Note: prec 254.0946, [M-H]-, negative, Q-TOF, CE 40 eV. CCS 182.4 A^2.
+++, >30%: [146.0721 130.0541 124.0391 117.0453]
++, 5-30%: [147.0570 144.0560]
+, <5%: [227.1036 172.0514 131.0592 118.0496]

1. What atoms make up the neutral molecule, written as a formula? C14H13N3O2
2. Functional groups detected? amide, benzene ring, furan, imidazole
3. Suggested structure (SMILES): Cc1occc1C(=O)NCc1nc2ccccc2[nH]1
4. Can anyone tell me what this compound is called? N-[(1H-1,3-benzodiazol-2-yl)methyl]-2-methylfuran-3-carboxamide
